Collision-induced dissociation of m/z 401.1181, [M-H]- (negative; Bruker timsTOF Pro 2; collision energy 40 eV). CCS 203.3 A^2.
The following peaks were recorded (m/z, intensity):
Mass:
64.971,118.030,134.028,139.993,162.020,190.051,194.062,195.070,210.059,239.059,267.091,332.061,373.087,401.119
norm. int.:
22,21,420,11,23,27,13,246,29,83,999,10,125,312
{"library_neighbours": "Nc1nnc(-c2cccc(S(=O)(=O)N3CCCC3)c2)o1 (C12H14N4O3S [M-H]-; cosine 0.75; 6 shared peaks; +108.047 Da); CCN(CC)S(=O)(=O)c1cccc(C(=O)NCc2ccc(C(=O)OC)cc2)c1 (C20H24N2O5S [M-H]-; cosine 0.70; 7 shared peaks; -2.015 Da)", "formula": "C20H22N2O5S", "name": "ethyl 4-[3-(pyrrolidine-1-sulfonyl)benzamido]benzoate", "smiles": "CCOC(=O)c1ccc(NC(=O)c2cccc(S(=O)(=O)N3CCCC3)c2)cc1"}
